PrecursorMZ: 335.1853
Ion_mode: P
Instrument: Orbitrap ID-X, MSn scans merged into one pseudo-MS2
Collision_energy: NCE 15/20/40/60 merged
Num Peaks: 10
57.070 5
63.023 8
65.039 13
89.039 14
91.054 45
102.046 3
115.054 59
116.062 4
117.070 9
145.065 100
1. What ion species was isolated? [M+H]+
2. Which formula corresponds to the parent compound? C19H26O5
3. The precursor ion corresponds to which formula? C19H27O5+
4. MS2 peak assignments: 145.065 C10H9O+, 115.054 C9H7+, 91.054 C7H7+, 89.039 C7H5+, 65.039 C5H5+
5. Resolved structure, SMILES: CCC(C)C(=O)Oc1cc(C)ccc1C1(COC(=O)C(C)C)CO1
